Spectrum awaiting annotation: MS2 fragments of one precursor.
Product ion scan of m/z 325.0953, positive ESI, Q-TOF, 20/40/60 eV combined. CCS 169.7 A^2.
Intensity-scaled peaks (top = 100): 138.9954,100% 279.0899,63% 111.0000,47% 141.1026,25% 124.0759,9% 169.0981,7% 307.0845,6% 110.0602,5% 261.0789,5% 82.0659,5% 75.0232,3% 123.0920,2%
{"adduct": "[M+H]+", "formula": "C15H17ClN2O4", "smiles": "CNC(=O)C1CCC(C(=O)O)N(C(=O)c2ccc(Cl)cc2)C1"}
